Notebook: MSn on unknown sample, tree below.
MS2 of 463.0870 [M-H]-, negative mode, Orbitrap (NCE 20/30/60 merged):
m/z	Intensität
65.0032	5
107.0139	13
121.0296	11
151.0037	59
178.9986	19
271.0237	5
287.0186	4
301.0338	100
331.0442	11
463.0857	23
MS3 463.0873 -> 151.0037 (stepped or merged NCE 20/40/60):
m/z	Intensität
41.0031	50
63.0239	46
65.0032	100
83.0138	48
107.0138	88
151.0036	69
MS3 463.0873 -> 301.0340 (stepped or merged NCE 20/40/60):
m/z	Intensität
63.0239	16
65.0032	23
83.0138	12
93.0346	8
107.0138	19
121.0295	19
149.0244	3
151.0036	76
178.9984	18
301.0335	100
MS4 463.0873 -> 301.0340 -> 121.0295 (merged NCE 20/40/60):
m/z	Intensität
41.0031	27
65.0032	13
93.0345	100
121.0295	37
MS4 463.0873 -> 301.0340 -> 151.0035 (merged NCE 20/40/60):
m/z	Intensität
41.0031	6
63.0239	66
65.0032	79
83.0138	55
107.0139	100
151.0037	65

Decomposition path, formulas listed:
C21H19O12- -(C6H10O5)-> C15H9O7- -(C8H4O5)-> C7H5O2-
formula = C21H20O12
name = quercetin-3'-glucoside
smiles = O=c1c(O)c(-c2ccc(O)c(OC3OC(CO)C(O)C(O)C3O)c2)oc2cc(O)cc(O)c12
reported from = Gossypium hirsutum, Gossypium arboreum
